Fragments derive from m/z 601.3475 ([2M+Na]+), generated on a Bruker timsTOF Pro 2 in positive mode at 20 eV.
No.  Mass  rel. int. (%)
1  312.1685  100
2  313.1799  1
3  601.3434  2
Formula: C16H23N3O2
